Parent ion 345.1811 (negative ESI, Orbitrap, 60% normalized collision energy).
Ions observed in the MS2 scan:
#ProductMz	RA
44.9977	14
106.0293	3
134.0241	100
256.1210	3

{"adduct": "[M+HCOO]-", "formula": "C18H24N2O2", "fragments": "134.0241 C7H4NO2-", "smiles": "CC(C)Oc1ccc(NC(=O)C(C(C)C)n2cccc2)cc1", "name": "N-(4-isopropoxyphenyl)-3-methyl-2-(1H-pyrrol-1-yl)butanamide"}
